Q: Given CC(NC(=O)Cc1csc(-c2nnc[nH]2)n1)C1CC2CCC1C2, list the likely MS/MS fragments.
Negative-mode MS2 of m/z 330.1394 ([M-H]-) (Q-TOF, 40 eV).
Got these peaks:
strong (>30%): 93.0207 165.0243
medium (5-30%): 70.9962 330.1384
weak (<5%): 191.0033
CCS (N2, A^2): 179.3
